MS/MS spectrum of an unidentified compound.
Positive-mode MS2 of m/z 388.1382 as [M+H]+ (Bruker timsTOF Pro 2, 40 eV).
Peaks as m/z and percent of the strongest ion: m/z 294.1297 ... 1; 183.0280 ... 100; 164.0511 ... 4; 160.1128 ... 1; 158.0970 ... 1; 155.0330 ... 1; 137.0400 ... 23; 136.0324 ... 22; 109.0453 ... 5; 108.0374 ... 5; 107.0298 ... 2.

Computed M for [M+H]+: 388.1382 - 1.0073 = 387.1309
Formula: C21H22FNO3S, +1.2 ppm, RDBE 11 (one of 112 candidates at 10 ppm).
Main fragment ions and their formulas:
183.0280 C9H8FOS+, loss of C12H15NO2
137.0400 C8H6FO+, loss of C13H17NO2S
136.0324 C8H5FO+, loss of C13H18NO2S
109.0453 C7H6F+, loss of C14H17NO3S; fluorobenzyl
108.0374 C7H5F+, loss of C14H18NO3S
Product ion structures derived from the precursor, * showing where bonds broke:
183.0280 *C(=O)c1ccc(F)c(CSC)c1
137.0400 *Cc1cc(C(*)=O)ccc1F
136.0324 *Cc1cc(C(*)=O)ccc1F
109.0453 *Cc1cc(*)ccc1F
Conclusion: 1-{4-fluoro-3-[(methylsulfanyl)methyl]benzoyl}-4-phenylpiperidine-4-carboxylic acid, C21H22FNO3S, CSCc1cc(C(=O)N2CCC(C(=O)O)(c3ccccc3)CC2)ccc1F.
